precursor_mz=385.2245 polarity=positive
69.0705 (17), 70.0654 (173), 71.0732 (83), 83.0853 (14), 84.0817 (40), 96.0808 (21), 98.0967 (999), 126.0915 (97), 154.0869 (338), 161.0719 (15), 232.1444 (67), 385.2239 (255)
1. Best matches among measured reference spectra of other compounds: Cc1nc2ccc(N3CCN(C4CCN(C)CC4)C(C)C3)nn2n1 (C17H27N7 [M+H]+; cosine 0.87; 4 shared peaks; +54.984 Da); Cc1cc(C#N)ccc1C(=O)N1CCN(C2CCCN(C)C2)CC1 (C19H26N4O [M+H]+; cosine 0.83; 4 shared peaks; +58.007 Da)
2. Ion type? [M+H]+
3. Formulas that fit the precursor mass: C19H33N2O4P (-1.5 ppm), C17H36O7S (-2.5 ppm), C21H28N4O3 (+2.8 ppm), C11H26F6N8 (-3.2 ppm), C17H24N10O (+9.8 ppm); 56 CHNOPSFCl formulas within 10 ppm
4. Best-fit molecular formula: C21H28N4O3
5. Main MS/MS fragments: 126.0915 C7H12NO+, 98.0967 C6H12N+, 70.0654 C4H8N+
6. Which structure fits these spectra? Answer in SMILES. O=C1NCCCCC1Cc1nc(-c2ccc(OCCN3CCCC3)cc2)no1
7. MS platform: Bruker timsTOF Pro 2
8. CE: 40 eV
9. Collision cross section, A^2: 206.1
